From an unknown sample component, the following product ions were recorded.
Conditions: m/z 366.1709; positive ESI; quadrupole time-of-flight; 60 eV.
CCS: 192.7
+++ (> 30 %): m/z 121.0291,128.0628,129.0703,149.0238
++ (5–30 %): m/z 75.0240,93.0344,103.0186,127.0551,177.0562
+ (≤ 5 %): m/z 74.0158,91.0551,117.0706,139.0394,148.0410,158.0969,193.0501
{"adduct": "[M+H]+", "formula": "C22H23NO4", "name": "ethyl 4-({2,3-dihydrospiro[indene-1,2'-morpholin]-4'-yl}carbonyl)benzoate", "smiles": "CCOC(=O)c1ccc(C(=O)N2CCOC3(CCc4ccccc43)C2)cc1"}
